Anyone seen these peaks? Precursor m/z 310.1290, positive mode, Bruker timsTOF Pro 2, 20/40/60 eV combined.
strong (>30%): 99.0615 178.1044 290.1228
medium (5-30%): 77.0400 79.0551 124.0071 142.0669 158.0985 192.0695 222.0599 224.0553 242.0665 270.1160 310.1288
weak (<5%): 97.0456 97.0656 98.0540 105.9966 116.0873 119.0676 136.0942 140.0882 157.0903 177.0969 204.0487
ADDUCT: [M+H]+
NEUTRAL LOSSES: FH (hydrogen fluoride) to 290.1228
FORMULA: C13H21F2NO3S
SMILES: O=C(CS(=O)(=O)C1CCCC1)NC1CCC(F)(F)CC1
